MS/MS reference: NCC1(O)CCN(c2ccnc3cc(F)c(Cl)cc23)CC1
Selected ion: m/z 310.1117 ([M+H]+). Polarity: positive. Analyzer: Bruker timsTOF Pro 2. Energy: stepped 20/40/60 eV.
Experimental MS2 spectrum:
147.0489 (rel. 0.028) (C9H6FN+)
173.0517 (rel. 0.032) (C10H6FN2+)
174.0593 (rel. 0.061) (C10H7FN2+)
181.0082 (rel. 0.031)
182.0171 (rel. 0.030) (C9H6ClFN+)
197.0286 (rel. 0.140) (C9H7ClFN2+)
209.0285 (rel. 0.358) (C10H7ClFN2+)
223.0440 (rel. 0.027) (C11H9ClFN2+)
275.0752 (rel. 0.083) (C15H13ClFN2+)
279.0706 (rel. 0.036) (C14H13ClFN2O+)
292.1025 (rel. 0.054) (C15H16ClFN3+)
310.1135 (rel. 1.000) (C15H18ClFN3O+)
